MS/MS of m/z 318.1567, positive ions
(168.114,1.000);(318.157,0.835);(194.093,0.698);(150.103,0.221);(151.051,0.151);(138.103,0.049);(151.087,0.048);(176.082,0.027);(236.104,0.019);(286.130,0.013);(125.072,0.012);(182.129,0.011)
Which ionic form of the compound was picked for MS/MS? [M+H]+. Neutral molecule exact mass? 317.1488. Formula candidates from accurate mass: C15H19N5O3 (+2.0 ppm), C11H23F3N3O2P (+4.5 ppm), C11H25ClFN3O4 (-7.4 ppm), C15H22ClF2N3 (+7.5 ppm), C10H25F2N5S2 (-7.9 ppm); 31 CHNOPSFCl formulas within 10 ppm. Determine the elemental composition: C15H19N5O3. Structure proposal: c1cnc(OC)c(NC(=O)NC2CCOC2c2nccn2C)c1. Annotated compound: 1-(2-methoxypyridin-3-yl)-3-[(2S,3S)-2-(1-methyl-1H-imidazol-2-yl)oxolan-3-yl]urea. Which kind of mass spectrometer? Bruker timsTOF Pro 2. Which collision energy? 20 eV. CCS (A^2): 173.8.
